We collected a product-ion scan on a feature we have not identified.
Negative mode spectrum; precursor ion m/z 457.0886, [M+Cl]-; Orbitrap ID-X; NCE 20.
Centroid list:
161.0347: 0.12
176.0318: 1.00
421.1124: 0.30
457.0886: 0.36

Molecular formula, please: C19H17F3N4O4. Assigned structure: c1cc(-c2ccco2)nn(CCCNC(=O)Nc2ccc(OC(F)(F)F)cc2)c1=O.
